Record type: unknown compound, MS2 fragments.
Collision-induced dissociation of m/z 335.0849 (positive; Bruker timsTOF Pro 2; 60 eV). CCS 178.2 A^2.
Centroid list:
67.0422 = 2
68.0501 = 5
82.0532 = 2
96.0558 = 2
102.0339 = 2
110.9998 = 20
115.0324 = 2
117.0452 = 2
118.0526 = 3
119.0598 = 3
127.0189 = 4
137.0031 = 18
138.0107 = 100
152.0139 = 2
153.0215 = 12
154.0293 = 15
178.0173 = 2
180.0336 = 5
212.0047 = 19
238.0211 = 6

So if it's [M+H]+, the molecule itself is 335.0849 - 1.0073 = 334.0776 Da.
Tolerance 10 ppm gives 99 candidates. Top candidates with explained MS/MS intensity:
C19H14N2O2S +0.1 ppm, 100%
C9H12F2N8O2S +1.3 ppm, 100%
C12H14N8S2 -2.0 ppm, 100%
C14H15ClN6S +2.6 ppm, 100%
C14H15ClN6S and C12H14N8S2 explain the fragments about equally well. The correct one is C14H15ClN6S (+2.6 ppm, RDBE 10).
Working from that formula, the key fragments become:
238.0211 C10H9ClN3S+, loss of C4H7N3
212.0047 C8H7ClN3S+, loss of C6H9N3
180.0336 C6H6N5S+, loss of C8H10ClN
110.9998 C6H4Cl+, loss of C8H12N6S
Fragments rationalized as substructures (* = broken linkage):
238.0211 *Sc1nnc(-c2cccc(Cl)c2)n1CC
212.0047 *Sc1nnc(-c2cccc(Cl)c2)n1*
110.9998 *c1cccc(Cl)c1
Note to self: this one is CCn1c(SCCc2c[nH]nn2)nnc1-c1cccc(Cl)c1, C14H15ClN6S.
